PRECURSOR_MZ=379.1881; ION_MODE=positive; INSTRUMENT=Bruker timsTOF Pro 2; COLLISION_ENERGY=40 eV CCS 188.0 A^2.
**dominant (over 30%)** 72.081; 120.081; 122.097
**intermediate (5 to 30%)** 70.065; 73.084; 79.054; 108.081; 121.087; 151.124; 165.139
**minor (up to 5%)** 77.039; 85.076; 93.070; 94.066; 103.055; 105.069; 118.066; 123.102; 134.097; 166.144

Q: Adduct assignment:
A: [M+H]+
Q: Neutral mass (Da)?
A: 378.1804
Q: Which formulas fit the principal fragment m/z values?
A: 77.039 C6H5+; 72.081 C4H10N+; 70.065 C4H8N+
Q: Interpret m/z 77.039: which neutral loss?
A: C14H18N6O2
Q: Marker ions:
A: 77.039 = phenyl
Q: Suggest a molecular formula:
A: C20H22N6O2
Q: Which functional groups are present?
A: tertiary amine, benzene ring, furan
Q: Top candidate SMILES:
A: CN(C)CCn1nnc2c1CC(c1nc(-c3cc4ccccc4o3)no1)CC2
